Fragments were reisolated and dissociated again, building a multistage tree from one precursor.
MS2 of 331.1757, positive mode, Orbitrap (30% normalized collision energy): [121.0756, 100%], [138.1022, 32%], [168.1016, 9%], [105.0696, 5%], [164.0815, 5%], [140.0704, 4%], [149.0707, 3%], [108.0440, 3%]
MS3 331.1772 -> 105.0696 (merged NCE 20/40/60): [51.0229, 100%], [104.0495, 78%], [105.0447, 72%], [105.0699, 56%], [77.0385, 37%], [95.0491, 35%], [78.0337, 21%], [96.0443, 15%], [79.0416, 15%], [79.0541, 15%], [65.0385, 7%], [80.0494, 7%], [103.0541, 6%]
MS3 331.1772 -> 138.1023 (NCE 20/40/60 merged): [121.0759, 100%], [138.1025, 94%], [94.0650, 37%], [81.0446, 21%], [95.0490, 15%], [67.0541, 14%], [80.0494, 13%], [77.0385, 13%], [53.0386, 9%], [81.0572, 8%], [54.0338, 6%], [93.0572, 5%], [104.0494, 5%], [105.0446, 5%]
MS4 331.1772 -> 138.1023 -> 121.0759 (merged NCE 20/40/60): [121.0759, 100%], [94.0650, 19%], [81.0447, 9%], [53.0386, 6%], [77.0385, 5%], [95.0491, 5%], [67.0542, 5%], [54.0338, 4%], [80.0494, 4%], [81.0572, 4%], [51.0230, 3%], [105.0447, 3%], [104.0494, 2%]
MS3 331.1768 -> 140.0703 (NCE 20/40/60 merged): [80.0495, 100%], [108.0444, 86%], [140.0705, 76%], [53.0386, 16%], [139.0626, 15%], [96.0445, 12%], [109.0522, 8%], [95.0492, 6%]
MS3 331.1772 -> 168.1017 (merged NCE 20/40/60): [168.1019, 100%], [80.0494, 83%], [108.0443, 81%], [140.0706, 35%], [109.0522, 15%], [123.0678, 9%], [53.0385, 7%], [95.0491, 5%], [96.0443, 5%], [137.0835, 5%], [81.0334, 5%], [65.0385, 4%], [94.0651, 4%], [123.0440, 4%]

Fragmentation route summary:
C17H23N4O3+ -(C9H14N4O3)-> C8H9+
C17H23N4O3+ -(C10H11NO3)-> C7H12N3+ -(H3N)-> C7H9N2+
C17H23N4O3+ -(C10H13N3O)-> C7H10NO2+
C17H23N4O3+ -(C8H9N3O)-> C9H14NO2+
ADDUCT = [M+H]+
FORMULA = C17H22N4O3
SMILES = CCOc1ccc(NC(=O)NC2CCc3[nH]ncc3C2)cc1OC
